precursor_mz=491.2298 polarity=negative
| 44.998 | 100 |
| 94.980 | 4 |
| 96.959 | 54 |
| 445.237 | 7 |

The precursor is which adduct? [M+HCOO]-
Suggest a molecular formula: C26H30N4O3
Substructures: amide, methoxy, benzene ring, piperidine
Identify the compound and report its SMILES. COc1ccc(CCNC(=O)C2CCN(c3ccc(-c4ccccc4)nn3)CC2)cc1OC
MS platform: Orbitrap ID-X
Energy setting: NCE 15%
